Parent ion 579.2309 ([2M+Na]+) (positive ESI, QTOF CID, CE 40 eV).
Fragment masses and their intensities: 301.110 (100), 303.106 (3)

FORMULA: C13H18N4OS
FRAGMENTS: 301.110 C13H18N4NaOS+
